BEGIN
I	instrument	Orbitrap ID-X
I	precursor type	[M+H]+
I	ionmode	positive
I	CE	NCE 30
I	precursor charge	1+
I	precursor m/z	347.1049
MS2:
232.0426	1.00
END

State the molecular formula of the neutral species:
C17H18N2O4S
Total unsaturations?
10
Translate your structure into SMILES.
N1(C(=O)C(C)N2c3cccc4cccc(c34)S2(=O)=O)CCOCC1
Identity:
2-[1-methyl-2-(4-morpholinyl)-2-oxoethyl]-2H-naphtho[1,8-cd]isothiazole 1,1-dioxide
